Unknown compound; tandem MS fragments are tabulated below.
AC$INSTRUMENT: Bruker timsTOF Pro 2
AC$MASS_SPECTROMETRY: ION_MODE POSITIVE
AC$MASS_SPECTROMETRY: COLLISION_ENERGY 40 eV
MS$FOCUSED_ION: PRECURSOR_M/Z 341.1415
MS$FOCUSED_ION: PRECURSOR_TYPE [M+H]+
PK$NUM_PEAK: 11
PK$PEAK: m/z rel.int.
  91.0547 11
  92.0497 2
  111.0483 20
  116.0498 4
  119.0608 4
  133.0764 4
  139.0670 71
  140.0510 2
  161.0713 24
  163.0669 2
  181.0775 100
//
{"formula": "C18H17FN4O2", "smiles": "c1(CNc2cc(NC(C)=O)ccc2F)nnc(Cc2ccccc2)o1"}
